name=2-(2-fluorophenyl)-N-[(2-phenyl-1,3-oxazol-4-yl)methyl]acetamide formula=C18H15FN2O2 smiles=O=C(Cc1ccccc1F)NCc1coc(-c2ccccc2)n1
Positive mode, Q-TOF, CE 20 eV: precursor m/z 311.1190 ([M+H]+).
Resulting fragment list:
103.0551 | 0.11; 105.0340 | 0.09; 109.0452 | 0.06 (C7H6F+); 130.0658 | 0.13; 157.0771 | 0.09
158.0605 | 1.00 (C10H8NO+); 175.0872 | 0.52; 189.0831 | 0.05 (C11H10FN2+); 208.0774 | 0.10; 311.1202 | 0.52 (C18H16FN2O2+)
